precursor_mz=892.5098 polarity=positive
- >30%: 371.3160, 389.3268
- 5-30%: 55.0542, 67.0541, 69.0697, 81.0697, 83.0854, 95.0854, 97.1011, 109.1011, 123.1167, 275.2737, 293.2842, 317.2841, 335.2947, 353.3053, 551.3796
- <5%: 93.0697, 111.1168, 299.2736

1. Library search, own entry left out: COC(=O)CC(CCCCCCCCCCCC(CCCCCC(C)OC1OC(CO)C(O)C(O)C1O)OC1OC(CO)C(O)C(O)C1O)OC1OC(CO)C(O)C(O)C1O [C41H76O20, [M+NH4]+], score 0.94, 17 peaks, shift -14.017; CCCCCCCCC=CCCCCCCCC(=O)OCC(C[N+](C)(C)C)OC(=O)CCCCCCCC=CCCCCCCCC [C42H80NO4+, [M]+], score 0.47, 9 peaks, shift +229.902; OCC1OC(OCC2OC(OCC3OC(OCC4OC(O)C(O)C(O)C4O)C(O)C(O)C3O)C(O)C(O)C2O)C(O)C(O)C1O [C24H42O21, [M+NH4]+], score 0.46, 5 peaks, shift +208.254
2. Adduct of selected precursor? [M+NH4]+
3. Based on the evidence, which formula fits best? C40H74O20
4. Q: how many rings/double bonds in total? 4
5. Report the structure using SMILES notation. CC(CCCCCC(CCCCCCCCCCCC(CC(=O)O)OC1OC(CO)C(O)C(O)C1O)OC1OC(CO)C(O)C(O)C1O)OC1OC(CO)C(O)C(O)C1O
6. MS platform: Orbitrap ID-X, MSn scans merged into one pseudo-MS2
7. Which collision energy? stepped or merged NCE 15/20/40/60
